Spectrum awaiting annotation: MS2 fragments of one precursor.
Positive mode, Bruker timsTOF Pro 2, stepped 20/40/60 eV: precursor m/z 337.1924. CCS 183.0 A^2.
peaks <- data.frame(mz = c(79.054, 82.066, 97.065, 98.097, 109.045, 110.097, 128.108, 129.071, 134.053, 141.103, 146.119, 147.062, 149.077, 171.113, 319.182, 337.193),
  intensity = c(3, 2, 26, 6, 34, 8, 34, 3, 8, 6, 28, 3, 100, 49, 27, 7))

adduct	[M+H]+
neutral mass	336.1849
precursor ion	C18H26FN2O3+
neutral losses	H2O (water) to 319.182
diagnostic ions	109.045 = fluorobenzyl
formula	C18H25FN2O3
name	1-(6-fluoro-1,2,3,4-tetrahydronaphthalen-1-yl)-3-[(4-hydroxyoxan-4-yl)methyl]-3-methylurea
smiles	c12cc(F)ccc1C(NC(=O)N(C)CC1(O)CCOCC1)CCC2
